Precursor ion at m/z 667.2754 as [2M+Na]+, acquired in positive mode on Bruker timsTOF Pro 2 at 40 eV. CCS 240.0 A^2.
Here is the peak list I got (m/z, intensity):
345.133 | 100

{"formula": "C18H18N4O2", "precursor_ion": "C36H36N8NaO4+"}
